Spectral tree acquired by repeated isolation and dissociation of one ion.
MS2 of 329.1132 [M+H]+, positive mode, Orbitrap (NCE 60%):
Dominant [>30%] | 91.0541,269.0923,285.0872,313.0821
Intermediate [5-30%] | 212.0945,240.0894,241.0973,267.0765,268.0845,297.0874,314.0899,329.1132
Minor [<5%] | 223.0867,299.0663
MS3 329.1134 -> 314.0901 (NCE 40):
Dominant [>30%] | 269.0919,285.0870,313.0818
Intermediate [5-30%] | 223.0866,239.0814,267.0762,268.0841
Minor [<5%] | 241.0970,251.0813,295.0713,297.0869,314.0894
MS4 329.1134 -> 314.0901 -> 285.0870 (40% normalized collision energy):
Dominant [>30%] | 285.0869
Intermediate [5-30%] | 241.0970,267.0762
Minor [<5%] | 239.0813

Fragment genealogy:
C17H17N2O5+ -(CH3)-> C16H14N2O5+ -(CHO)-> C15H13N2O4+
Suggest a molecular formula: C17H16N2O5. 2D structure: COc1cc2nc(O)c3c(C)nc(C)c(C(=O)O)c3c2cc1OC.
